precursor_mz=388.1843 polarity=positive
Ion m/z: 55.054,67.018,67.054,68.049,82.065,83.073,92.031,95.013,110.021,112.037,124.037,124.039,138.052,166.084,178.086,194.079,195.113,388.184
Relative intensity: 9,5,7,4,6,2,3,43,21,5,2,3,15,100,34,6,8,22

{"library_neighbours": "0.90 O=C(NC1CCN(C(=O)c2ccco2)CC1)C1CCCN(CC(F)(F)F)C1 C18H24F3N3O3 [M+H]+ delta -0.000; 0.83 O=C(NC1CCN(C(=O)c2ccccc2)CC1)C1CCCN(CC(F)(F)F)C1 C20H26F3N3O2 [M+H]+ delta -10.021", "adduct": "[M+H]+", "candidate_formulas": "C18H24F3N3O3 (+0.1 ppm), C16H26F5N3S (+0.7 ppm), C20H28ClF2NO2 (-1.7 ppm), C16H29N5O2S2 (+2.0 ppm), C21H23F2N3O2 (+3.1 ppm); 41 CHNOPSFCl formulas within 5 ppm", "formula": "C18H24F3N3O3", "smiles": "O=C(NC1CCN(C(=O)c2ccoc2)CC1)C1CCCN(CC(F)(F)F)C1", "instrument": "Orbitrap ID-X, MSn scans merged into one pseudo-MS2", "collision_energy": "NCE 20/40/45/60 merged"}
